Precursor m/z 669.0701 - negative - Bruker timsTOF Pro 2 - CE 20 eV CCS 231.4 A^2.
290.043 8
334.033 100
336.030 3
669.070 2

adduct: [2M-H]-
neutral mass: 335.0394
formula: C13H15ClFNO4S
rdbe: 6
